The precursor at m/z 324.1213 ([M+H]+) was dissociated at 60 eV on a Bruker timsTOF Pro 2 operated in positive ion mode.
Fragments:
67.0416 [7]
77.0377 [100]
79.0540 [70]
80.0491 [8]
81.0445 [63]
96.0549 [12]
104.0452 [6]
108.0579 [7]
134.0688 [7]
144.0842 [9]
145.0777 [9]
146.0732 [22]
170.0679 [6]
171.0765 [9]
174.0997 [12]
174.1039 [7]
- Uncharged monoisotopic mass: 323.1149
- Report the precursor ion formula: C14H19ClN5O2+
- Give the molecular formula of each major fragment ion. 81.0445 C4H5N2+, 79.0540 C6H7+, 77.0377 C6H5+
- formula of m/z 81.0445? C4H5N2+
- Neutral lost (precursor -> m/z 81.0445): C10H14ClN3O2
- Neutral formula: C14H18ClN5O2
- Ring/double-bond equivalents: 8
- Functional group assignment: alcohol; aniline nitrogen; pyrazole; pyrimidine; aryl chloride
- Structure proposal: OCc1ccnc(NC2CC(Cn3cc(Cl)cn3)CC2O)n1
